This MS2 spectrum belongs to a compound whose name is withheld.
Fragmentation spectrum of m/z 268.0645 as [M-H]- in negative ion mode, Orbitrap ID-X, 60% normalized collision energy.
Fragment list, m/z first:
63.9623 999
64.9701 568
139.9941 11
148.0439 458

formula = C12H15NO4S
smiles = O=C(O)c1cccc(S(=O)(=O)N2CCCCC2)c1
